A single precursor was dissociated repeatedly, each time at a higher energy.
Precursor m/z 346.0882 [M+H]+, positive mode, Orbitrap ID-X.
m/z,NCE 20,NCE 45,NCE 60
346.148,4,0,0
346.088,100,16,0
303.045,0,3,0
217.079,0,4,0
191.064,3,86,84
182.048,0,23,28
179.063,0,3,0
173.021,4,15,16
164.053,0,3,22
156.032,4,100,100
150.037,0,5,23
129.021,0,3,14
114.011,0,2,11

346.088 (C16H17ClN5S+) is most intense at low collision energy but is overtaken by 156.032 (C6H7ClN3+) at high collision energy.
Annotated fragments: 191.064 C10H11N2S+; 182.048 C8H9ClN3+; 156.032 C6H7ClN3+; 150.037 C8H8NS+
Which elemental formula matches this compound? C16H16ClN5S
Best-matching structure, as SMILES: c1ccc(C)c2nc(N3CCN(c4ncc(Cl)cn4)CC3)sc12
